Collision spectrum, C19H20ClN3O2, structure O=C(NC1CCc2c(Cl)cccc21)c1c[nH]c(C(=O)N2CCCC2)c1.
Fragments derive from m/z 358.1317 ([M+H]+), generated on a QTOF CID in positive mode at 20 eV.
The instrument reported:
98.0605 = 9% C5H8NO+
151.0313 = 23% C9H8Cl+
165.1025 = 9% C9H13N2O+
208.1085 = 100% C10H14N3O2+
358.1323 = 6% C19H21ClN3O2+
CCS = 194.3
